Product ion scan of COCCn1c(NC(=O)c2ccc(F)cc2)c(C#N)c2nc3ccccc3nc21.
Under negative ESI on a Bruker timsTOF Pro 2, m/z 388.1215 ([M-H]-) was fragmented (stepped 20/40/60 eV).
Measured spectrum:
[193.0522, 10] = C11H5N4-
[207.0590, 2]
[208.0622, 7] = C11H6N5-
[220.0628, 4] = C12H6N5-
[221.0460, 2] = C12H5N4O-
[234.0422, 23] = C12H4N5O-
[234.0795, 2]
[235.0621, 6] = C13H7N4O-
[267.0890, 4] = C14H11N4O2-
[287.0722, 4] = C17H8FN4-
[330.0792, 15] = C18H9FN5O-
[356.0949, 33] = C20H11FN5O-
[388.1215, 100] = C21H15FN5O2-
CCS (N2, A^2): 204.6
